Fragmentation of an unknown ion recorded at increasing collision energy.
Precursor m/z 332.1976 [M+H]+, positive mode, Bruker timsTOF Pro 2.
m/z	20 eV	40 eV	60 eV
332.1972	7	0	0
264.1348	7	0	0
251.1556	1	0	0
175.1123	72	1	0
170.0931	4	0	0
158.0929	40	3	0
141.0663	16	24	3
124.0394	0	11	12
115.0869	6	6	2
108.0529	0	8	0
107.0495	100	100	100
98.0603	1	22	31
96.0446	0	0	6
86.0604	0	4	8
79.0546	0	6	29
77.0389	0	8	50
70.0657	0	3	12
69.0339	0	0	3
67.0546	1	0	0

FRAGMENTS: 175.1123 C12H15O+; 158.0929 C6H12N3O2+; 141.0663 C6H9N2O2+; 124.0394 C6H6NO2+; 107.0495 C7H7O+; 98.0603 C5H8NO+; 79.0546 C6H7+; 77.0389 C6H5+
FORMULA: C18H25N3O3
SMILES: NC(=O)C1CCN(C(=O)NCc2ccccc2OC2CCCC2)C1
